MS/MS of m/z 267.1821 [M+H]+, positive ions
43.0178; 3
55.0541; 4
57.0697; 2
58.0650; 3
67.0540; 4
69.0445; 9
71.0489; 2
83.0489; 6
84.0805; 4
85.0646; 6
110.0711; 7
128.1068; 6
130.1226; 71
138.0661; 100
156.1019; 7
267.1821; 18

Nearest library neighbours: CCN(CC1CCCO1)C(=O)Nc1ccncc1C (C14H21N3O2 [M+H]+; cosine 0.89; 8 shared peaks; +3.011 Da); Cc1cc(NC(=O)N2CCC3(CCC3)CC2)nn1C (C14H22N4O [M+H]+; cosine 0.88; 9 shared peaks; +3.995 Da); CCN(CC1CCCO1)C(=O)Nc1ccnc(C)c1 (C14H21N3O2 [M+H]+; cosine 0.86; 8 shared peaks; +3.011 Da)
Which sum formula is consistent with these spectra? C13H22N4O2
Substructures: urea, pyrazole
Assigned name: 1-(1,3-dimethyl-1H-pyrazol-5-yl)-3-ethyl-3-[(oxolan-2-yl)methyl]urea
Structure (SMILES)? CCN(CC1CCCO1)C(=O)Nc1cc(C)nn1C
Instrument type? Orbitrap ID-X, MSn scans merged into one pseudo-MS2
Collision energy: NCE 20/30/40/60 merged
